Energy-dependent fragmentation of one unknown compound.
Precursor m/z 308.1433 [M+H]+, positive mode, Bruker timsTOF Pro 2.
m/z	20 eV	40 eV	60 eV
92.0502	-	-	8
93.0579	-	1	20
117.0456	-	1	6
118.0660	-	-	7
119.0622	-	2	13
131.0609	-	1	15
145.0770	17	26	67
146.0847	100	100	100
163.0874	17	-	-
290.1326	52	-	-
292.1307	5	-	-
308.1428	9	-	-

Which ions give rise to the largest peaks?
290.1326 C15H20N3OS+; 146.0847 C9H10N2+; 145.0770 C9H9N2+; 131.0609 C8H7N2+
Which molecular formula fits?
C15H21N3O2S
2D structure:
Cc1cccc2nc(CS(=O)CC(=O)NC(C)(C)C)cn12
